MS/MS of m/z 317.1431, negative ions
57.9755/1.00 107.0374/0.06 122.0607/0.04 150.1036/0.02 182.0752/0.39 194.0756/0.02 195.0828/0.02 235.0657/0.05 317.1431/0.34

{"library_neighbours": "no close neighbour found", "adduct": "[M-H]-", "candidate_formulas": "C16H22N4OS (-3.3 ppm), C10H21F3N4O4 (-3.5 ppm), C16H28ClO2P (-3.7 ppm), C12H24F2O7 (+4.3 ppm); 17 CHNOPSFCl formulas within 5 ppm", "formula": "C16H22N4OS", "fragments": "235.0657 C10H11N4OS-, 182.0752 C8H12N3S-, 122.0607 C7H8NO-", "groups": "methoxy; aniline nitrogen; benzene ring", "smiles": "COc1cccc(NCc2n[nH]c(=S)n2C2CCCCC2)c1", "instrument": "Orbitrap ID-X, MSn scans merged into one pseudo-MS2", "collision_energy": "stepped or merged NCE 20/30/40/60"}
